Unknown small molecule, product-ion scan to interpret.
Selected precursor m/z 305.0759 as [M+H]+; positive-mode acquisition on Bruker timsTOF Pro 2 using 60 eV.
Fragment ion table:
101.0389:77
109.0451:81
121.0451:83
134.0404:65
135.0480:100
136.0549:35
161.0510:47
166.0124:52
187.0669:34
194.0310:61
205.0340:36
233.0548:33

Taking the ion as [M+H]+, the neutral mass is 305.0759 - 1.0073 = 304.0686 Da.
Exam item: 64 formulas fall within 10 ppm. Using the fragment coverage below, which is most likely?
C15H13FN2O2S +1.5 ppm, 100%
C10H8F4N6O -3.1 ppm, 93%
C12H12ClF3N4 -5.4 ppm, 95%
In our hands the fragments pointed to C15H13FN2O2S: +1.5 ppm, RDBE 10.
Peak-by-peak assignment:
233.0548 C12H10FN2S+, loss of C3H4O2
109.0451 C7H6F+, loss of C8H8N2O2S; fluorobenzyl
Fragment-to-structure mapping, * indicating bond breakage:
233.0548 *c1sc2nc(-c3ccc(F)cc3)cn2c1C
The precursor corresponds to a C15H13FN2O2S species with structure c1cc(-c2cn3c(C)c(C(=O)OCC)sc3n2)ccc1F.
